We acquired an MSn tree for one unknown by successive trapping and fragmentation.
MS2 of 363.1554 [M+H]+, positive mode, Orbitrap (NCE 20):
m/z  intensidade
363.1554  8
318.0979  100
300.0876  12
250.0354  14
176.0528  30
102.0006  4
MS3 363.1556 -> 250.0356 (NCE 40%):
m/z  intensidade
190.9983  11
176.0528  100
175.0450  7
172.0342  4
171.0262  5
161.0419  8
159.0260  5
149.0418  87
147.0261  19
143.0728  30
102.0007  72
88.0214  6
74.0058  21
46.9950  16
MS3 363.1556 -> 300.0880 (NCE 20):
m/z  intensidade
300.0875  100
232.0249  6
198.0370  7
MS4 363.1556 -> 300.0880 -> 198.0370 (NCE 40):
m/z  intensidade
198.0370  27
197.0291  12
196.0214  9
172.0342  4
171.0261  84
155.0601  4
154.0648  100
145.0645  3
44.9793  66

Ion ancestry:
C19H27N2OS2+ -(C7H15N)-> C12H12NOS2+
C19H27N2OS2+ -(C2H9NO)-> C17H18NS2+ -(C5H10S)-> C12H8NS+
{"formula": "C19H26N2OS2", "smiles": "CN(C)C(CNC(=O)CSC1CCCC1)c1csc2ccccc12", "name": "N-[2-(1-benzothiophen-3-yl)-2-(dimethylamino)ethyl]-2-(cyclopentylsulfanyl)acetamide"}
